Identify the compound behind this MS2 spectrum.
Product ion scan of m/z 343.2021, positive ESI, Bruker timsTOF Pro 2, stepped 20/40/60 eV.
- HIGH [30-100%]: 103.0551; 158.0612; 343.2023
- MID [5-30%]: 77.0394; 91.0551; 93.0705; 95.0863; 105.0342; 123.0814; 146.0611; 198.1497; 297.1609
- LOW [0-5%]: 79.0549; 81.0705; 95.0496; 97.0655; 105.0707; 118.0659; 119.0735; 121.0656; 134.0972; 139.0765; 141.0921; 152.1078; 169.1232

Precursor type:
[M+H]+
Deduce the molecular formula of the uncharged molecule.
C20H26N2O3
2D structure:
CCOC1CC(NCc2ncc(-c3ccccc3)o2)C12CCOCC2
Molecule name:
3-ethoxy-N-[(5-phenyl-1,3-oxazol-2-yl)methyl]-7-oxaspiro[3.5]nonan-1-amine
